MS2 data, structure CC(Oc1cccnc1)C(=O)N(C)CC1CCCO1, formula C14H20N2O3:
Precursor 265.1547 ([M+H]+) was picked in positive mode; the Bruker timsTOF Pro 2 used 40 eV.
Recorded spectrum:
67.0548 3 <C5H7+>, 70.0659 8 <C4H8N+>, 83.0499 20 <C5H7O+>, 85.0655 18 <C5H9O+>, 86.0608 18 <C4H8NO+>, 96.0450 100 <C5H6NO+>, 98.0971 14 <C6H12N+>, 99.0686 7 <C5H9NO+>, 114.0919 48 <C6H12NO+>, 116.1075 18 <C6H14NO+>
142.1230 42 <C8H16NO+>, 170.1181 6 <C9H16NO2+>
